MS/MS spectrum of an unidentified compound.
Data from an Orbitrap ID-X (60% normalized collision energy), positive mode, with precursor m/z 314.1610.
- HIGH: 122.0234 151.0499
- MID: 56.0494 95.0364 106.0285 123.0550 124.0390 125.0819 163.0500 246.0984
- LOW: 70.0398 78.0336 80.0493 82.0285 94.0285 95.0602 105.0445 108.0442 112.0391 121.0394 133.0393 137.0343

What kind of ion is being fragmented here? [M+H]+
State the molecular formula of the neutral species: C16H19N5O2
Output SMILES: O=C(c1ccc(OC2CCCC2)nc1)N1CC(n2nccn2)C1
